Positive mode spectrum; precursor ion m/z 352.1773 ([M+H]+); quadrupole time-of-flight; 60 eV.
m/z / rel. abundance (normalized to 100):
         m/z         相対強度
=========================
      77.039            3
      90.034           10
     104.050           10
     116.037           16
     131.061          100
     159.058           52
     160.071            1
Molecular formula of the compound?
C19H21N5O2
Structure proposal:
COc1ccnc(N2CCN(C(=O)c3ccc4c(c3)ncn4C)CC2)c1
Assigned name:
5-[4-(4-methoxypyridin-2-yl)piperazine-1-carbonyl]-1-methyl-1H-1,3-benzodiazole
